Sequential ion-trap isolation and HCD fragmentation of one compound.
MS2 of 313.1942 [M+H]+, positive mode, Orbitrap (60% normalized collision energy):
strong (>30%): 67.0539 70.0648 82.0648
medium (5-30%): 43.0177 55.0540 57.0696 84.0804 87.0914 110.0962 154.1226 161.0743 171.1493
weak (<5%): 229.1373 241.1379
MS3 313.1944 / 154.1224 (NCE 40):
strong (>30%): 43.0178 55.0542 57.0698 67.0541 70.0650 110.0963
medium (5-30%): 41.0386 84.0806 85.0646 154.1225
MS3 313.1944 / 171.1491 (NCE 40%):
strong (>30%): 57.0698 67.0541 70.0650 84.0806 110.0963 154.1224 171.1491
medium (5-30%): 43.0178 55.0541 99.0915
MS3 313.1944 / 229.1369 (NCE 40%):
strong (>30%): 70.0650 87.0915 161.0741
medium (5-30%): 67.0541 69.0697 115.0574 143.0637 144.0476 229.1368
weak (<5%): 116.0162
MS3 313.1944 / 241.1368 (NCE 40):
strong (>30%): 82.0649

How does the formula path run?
C16H29N2O2S+, minus C7H13NOS gives C9H16NO+
C16H29N2O2S+, minus C7H10OS gives C9H19N2O+
C16H29N2O2S+, minus C5H8O gives C11H21N2OS+
C16H29N2O2S+, minus C4H8O gives C12H21N2OS+
1. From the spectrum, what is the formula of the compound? C16H28N2O2S
2. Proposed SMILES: O1CCC(N2CCC(NC(=O)CSC3CCCC3)C2)CC1
